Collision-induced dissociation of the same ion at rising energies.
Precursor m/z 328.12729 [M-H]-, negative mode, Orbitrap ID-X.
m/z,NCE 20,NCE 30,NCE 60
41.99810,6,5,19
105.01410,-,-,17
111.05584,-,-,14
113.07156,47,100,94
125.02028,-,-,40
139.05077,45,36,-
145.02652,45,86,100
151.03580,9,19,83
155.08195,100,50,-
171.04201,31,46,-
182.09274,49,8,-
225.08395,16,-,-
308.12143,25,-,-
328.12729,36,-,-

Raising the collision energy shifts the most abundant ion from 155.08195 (C7H11N2O2-) to 145.02652 (C7H4F3-).
Question: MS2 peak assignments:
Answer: 308.12143 C15H16F2N3O2-, 225.08395 C11H11F2N2O-, 182.09274 C8H12N3O2-, 171.04201 C9H6F3-, 155.08195 C7H11N2O2-, 151.03580 C9H5F2-, 145.02652 C7H4F3-, 139.05077 C6H7N2O2-
Question: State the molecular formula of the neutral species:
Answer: C15H18F3N3O2
Question: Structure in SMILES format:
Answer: NC(CC(=O)NCC(=O)NC1CC1)Cc1cc(F)c(F)cc1F
